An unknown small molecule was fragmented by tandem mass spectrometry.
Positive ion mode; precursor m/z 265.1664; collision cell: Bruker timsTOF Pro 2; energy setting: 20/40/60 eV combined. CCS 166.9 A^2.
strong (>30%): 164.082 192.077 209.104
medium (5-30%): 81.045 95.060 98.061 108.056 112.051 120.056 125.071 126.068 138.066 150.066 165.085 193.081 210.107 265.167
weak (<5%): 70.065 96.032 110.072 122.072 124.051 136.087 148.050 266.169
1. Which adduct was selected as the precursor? [M+H]+
2. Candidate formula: C13H20N4O2
3. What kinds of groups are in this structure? lactam, aniline nitrogen
4. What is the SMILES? CC(C)COc1cncc(NCC2CCC(=O)N2)n1
